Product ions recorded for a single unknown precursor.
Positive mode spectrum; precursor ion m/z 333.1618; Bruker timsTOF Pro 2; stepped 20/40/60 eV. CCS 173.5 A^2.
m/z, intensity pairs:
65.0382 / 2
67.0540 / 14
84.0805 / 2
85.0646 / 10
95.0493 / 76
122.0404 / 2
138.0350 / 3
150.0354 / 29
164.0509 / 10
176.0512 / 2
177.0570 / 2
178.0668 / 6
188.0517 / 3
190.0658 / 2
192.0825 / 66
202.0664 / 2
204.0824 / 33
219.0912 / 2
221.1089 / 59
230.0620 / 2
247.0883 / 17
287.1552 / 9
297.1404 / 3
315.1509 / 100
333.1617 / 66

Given [M+H]+, one obtains M = 333.1618 - 1.0073 = 332.1545 Da.
Mass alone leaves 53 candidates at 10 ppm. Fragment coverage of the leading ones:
C18H21FN2O3 +2.7 ppm, 98%
C10H20N8O5 -3.4 ppm, 95%
C21H20N2O2 +6.2 ppm, 99%
C11H18F2N8O2 +7.4 ppm, 99%
Tie-break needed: C18H21FN2O3 = C21H20N2O2 on fragment coverage. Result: C18H21FN2O3 (+2.7 ppm, RDBE 9).
Formulas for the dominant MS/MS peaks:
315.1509 C18H20FN2O2+, loss of water (H2O)
221.1089 C12H14FN2O+, loss of C6H8O2
204.0824 C12H11FNO+, loss of C6H11NO2
192.0825 C11H11FNO+, loss of C7H11NO2
95.0493 C6H7O+, loss of C12H15FN2O2
Fragment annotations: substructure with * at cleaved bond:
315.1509 *C1(C(=O)N2CCCC(c3nc4ccc(F)cc4o3)C2)CCCC1
221.1089 *N1CCCC(c2nc3ccc(F)cc3o2)C1
204.0824 *CCCC(C*)c1nc2ccc(F)cc2o1
95.0493 *C(=O)C1(*)CCCC1
It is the C18H21FN2O3 compound drawn as O=C(N1CCCC(c2nc3ccc(F)cc3o2)C1)C1(O)CCCC1.
